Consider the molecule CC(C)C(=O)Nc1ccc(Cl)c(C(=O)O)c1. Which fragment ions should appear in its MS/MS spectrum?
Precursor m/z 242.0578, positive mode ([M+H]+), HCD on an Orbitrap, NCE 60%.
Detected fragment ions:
43.054 <100> = C3H7+, 41.038 <81> = C3H5+, 93.057 <65> = C6H7N+, 144.021 <40> = C6H7ClNO+, 126.010 <38> = C6H5ClN+, 98.999 <35>, 90.033 <20> = C6H4N+, 154.005 <18> = C7H5ClNO+
